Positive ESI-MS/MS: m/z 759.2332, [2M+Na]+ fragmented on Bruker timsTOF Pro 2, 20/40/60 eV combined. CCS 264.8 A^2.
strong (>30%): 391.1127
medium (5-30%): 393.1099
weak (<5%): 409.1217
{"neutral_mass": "368.1215", "formula": "C17H19ClF2N4O", "rdbe": "9"}
